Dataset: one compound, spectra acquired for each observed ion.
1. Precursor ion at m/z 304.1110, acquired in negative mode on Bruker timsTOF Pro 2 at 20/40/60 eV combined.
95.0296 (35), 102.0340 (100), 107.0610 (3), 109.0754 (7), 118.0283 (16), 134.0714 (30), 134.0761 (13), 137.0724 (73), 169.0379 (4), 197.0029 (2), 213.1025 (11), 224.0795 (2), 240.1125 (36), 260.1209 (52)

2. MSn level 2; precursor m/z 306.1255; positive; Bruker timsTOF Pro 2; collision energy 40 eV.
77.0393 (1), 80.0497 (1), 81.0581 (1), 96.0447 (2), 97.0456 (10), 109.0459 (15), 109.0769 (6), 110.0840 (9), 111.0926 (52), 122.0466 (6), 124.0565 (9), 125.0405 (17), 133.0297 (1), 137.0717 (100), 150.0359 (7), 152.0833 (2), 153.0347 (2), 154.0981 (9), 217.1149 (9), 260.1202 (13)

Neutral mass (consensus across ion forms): 305.1183 from 304.1110 as [M-H]-; 305.1182 from 306.1255 as [M+H]+
Formula	C15H16FN3O3
Fragments	from the [M+H]+ precursor, 260.1202 C14H15FN3O+, 125.0405 C7H6FO+, 111.0926 C6H11N2+, 109.0459 C7H6F+, 97.0456 C6H6F+
Smiles	Cc1nn(C)c(C)c1C(=O)NC(C(=O)O)c1ccccc1F
Name	2-(2-fluorophenyl)-2-[(1,3,5-trimethyl-1H-pyrazol-4-yl)formamido]acetic acid
